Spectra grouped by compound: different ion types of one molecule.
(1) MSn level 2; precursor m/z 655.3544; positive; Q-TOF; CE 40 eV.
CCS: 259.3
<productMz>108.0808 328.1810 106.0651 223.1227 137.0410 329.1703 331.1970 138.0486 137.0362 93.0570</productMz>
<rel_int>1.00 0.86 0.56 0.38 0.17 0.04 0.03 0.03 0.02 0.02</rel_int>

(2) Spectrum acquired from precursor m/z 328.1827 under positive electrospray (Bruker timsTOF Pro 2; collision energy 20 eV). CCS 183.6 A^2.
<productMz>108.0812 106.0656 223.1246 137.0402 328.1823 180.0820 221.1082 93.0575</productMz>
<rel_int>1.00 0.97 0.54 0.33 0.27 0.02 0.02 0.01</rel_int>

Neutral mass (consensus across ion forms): 327.1736 from 655.3544 as [2M+H]+, 327.1754 from 328.1827 as [M+H]+
FORMULA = C19H22FN3O
FRAGMENTS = from the [M+H]+ precursor, 223.1246 C12H16FN2O+, 137.0402 C8H6FO+, 108.0812 C7H10N+, 106.0656 C7H8N+
SMILES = Cc1cc(C(=O)N2CCN(C(C)c3cccnc3)CC2)ccc1F
